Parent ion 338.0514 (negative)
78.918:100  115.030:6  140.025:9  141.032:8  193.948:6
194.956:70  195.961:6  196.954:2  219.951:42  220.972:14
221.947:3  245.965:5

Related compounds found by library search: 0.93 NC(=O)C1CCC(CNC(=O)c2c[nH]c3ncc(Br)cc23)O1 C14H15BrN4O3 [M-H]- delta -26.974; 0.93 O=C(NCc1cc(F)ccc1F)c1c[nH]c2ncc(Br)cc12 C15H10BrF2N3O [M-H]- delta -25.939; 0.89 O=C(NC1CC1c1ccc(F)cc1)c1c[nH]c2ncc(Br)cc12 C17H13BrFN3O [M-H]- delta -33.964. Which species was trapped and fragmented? [M-H]-. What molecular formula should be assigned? C14H18BrN3O2. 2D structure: n1cc(Br)cc2c(C(=O)NC(C)(CO)CCC)c[nH]c12. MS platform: Bruker timsTOF Pro 2. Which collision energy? 60 eV. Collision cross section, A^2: 173.0.
